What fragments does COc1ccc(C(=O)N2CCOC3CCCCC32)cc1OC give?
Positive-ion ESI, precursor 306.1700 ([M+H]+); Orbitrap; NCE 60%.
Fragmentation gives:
165.054 (rel. int. 100)
155.070 (rel. int. 19)
137.059 (rel. int. 5)
122.036 (rel. int. 11)
109.064 (rel. int. 7)
95.049 (rel. int. 8)
94.041 (rel. int. 8)
81.070 (rel. int. 9)
79.054 (rel. int. 15)
77.038 (rel. int. 3)
66.046 (rel. int. 3)
53.038 (rel. int. 2)
